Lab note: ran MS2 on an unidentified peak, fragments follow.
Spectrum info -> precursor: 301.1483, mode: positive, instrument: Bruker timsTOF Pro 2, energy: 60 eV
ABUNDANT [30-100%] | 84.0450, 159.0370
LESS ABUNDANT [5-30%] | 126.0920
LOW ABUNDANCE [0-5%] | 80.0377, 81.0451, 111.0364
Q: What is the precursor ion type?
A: [M+H]+
Q: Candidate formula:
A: C13H18F2N4O2
Q: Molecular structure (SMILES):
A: CC(C)N1CC(NC(=O)c2cc(C(F)F)n(C)n2)CC1=O
